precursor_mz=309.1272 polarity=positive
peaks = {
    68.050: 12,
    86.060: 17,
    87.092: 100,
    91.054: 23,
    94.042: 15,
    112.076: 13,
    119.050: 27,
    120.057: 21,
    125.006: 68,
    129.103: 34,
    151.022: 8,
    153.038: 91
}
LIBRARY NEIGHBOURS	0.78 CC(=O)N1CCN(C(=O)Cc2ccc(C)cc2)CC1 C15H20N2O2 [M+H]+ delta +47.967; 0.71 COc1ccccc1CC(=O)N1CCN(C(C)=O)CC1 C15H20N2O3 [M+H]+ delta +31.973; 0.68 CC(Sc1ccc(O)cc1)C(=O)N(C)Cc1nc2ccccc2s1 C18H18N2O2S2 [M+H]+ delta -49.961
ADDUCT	[M+H]+
FORMULA	C15H20N2O3S
RDBE	7
SMILES	CC(=O)N1CCN(C(=O)C(C)Sc2ccc(O)cc2)CC1
NAME	1-(4-acetylpiperazin-1-yl)-2-[(4-hydroxyphenyl)sulfanyl]propan-1-one
INSTRUMENT	Bruker timsTOF Pro 2
COLLISION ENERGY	40 eV
CCS	169.6
